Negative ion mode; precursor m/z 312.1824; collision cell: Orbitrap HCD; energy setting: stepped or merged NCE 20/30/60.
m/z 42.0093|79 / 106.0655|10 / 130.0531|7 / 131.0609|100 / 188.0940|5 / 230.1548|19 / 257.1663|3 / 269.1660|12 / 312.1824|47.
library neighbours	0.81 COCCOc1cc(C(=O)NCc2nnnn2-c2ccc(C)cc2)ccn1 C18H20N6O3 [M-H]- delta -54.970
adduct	[M-H]-
formula	C17H23N5O
precursor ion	C17H22N5O-
fragments	188.0940 C9H10N5-, 106.0655 C7H8N-
smiles	Cc1ccc(-n2nnnc2CNC(=O)CCC2CCCC2)cc1
